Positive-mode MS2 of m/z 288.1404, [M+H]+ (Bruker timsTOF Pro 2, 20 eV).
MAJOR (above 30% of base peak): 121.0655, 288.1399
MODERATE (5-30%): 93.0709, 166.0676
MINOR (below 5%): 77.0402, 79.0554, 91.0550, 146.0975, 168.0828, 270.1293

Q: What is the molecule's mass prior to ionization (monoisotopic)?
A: 287.1322
Q: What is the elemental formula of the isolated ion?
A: C17H19FNO2+
Q: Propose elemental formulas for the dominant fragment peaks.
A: 166.0676 C9H9FNO+
Q: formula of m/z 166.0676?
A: C9H9FNO+
Q: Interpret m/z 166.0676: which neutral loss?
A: C8H10O
Q: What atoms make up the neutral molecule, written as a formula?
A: C17H18FNO2
Q: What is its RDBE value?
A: 9
Q: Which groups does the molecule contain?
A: alcohol; tertiary amine; benzene ring; aryl fluoride
Q: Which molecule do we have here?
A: {4-[(6-fluoro-2,3,4,5-tetrahydro-1,4-benzoxazepin-4-yl)methyl]phenyl}methanol
Q: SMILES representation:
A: OCc1ccc(CN2CCOc3cccc(F)c3C2)cc1
